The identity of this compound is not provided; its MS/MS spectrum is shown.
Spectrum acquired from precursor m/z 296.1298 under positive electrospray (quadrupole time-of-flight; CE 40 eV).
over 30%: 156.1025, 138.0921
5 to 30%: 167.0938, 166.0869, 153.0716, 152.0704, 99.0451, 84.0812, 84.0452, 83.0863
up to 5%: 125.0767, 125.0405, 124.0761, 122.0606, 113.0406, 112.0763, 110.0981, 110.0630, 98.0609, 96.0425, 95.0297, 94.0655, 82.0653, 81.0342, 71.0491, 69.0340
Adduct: [M+H]+
Formula: C15H18FNO4
Name: (1s,3s)-3-[2-(4-fluorophenoxy)-2-methylpropanamido]cyclobutane-1-carboxylic acid
Smiles: CC(C)(Oc1ccc(F)cc1)C(=O)NC1CC(C(=O)O)C1
